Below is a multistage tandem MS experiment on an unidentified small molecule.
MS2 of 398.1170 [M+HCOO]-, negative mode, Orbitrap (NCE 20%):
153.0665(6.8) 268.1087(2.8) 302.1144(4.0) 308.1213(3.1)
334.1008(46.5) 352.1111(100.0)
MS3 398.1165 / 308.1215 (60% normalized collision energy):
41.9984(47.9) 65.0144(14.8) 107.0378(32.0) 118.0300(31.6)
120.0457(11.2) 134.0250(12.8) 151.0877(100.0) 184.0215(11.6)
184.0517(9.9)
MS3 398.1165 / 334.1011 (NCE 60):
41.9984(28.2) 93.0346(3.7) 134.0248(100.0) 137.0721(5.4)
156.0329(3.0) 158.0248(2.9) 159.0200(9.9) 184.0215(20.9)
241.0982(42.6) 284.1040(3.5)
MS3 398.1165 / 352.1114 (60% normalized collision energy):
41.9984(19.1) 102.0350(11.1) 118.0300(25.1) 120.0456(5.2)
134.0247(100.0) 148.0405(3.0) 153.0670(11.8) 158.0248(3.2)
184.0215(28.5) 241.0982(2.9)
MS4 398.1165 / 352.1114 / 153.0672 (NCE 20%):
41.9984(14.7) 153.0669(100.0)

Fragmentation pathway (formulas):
C17H18F2N3O6-, minus C2H2O4 gives C15H16F2N3O2-
C17H18F2N3O6-, minus CH4O3 gives C16H14F2N3O3-
C17H18F2N3O6-, minus CH2O2 gives C16H16F2N3O4-, minus C9H7F2NO2 gives C7H9N2O2-
{"formula": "C16H17F2N3O4", "smiles": "NC(=O)C1(NC(=O)CN2C(=O)C(F)(F)Oc3ccccc32)CCCC1"}
